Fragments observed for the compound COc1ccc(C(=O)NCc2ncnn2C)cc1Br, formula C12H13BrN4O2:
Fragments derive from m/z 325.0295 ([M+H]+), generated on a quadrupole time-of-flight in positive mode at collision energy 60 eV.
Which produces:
- ABUNDANT: 78.0466, 154.9499, 169.9370
- LESS ABUNDANT: 75.0232, 76.0306, 77.0388, 184.9587, 212.9553
